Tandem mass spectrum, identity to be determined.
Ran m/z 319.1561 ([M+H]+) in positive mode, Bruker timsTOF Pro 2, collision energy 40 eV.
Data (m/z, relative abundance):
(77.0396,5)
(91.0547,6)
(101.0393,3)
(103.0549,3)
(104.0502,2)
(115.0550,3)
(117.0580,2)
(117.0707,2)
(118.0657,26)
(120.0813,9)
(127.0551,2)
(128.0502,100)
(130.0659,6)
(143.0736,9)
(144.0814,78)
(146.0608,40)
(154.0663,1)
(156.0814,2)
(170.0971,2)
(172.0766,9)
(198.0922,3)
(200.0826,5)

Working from [M+H]+: M = 319.1561 - 1.0073 = 318.1488 Da.
Within 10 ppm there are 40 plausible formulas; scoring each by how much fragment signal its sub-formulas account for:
C16H19FN4O2 -1.2 ppm, 98%
C19H18N4O +2.4 ppm, 98%
C17H23N2O2P -2.8 ppm, 98%
C16H22N4OS -8.2 ppm, 98%
Coverage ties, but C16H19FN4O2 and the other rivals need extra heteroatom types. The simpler C19H18N4O is right (+2.4 ppm; RDBE 13).
Proposed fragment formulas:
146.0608 C9H8NO+, loss of C10H11N3
144.0814 C10H10N+, loss of C9H9N3O
143.0736 C10H9N+, loss of C9H10N3O
128.0502 C9H6N+, loss of C10H13N3O
120.0813 C8H10N+, loss of C11H9N3O
118.0657 C8H8N+, loss of C11H11N3O
91.0547 C7H7+, loss of C12H12N4O; benzyl/tropylium
Portions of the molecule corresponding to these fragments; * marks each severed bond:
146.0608 *C(=O)N1CCc2ccccc21
120.0813 *N1CCc2ccccc21
118.0657 *N1CCc2ccccc21
91.0547 *Cc1ccccc1*
The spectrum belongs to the C19H18N4O compound Cc1c(CC(=O)N2CCc3ccccc32)nnn1-c1ccccc1.
